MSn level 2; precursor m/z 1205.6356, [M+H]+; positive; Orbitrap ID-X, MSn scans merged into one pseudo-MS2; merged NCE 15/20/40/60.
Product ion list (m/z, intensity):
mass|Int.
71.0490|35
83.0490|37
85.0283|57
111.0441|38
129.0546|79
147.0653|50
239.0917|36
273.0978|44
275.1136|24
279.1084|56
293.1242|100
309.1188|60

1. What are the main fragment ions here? 309.1188 C12H21O9+; 293.1242 C12H21O8+; 129.0546 C6H9O3+
2. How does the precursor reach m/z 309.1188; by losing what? C47H76O16
3. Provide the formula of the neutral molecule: C59H96O25
4. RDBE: 12
5. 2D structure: C=C(C)C1CCC2(C(=O)OC3OC(COC4OC(CO)C(OC5OC(C)C(O)C(O)C5O)C(O)C4O)C(O)C(O)C3O)CCC3(C)C(CCC4C5(C)CCC(OC6OCC(O)C(O)C6OC6OC(C)C(O)C(O)C6O)C(C)(C)C5CCC43C)C12
6. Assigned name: Cussosaponin C
